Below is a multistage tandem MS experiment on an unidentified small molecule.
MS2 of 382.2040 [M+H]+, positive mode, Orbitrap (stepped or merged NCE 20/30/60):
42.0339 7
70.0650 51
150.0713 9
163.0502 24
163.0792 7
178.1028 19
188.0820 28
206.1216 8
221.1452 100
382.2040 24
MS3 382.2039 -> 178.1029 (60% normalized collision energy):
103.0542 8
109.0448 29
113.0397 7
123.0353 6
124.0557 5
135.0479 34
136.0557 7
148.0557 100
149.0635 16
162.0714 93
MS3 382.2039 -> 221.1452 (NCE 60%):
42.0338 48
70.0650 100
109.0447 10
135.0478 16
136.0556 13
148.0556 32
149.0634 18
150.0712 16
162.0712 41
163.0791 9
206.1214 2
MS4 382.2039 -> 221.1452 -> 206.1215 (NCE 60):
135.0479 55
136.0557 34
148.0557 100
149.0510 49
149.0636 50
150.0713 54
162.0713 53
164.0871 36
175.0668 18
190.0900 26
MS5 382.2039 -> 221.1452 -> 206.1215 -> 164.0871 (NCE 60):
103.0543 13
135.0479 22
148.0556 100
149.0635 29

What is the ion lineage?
C21H25FN5O+ -(C10H12N4O)-> C11H13FN+
C21H25FN5O+ -(C8H7N3O)-> C13H18FN2+ -(CH3)-> C12H15FN2+ -(C2H4N)-> C10H11FN+
Formula: C21H24FN5O
Inferred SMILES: CC(NC(=O)c1cn2ccccc2n1)c1cc(F)ccc1N1CCN(C)CC1
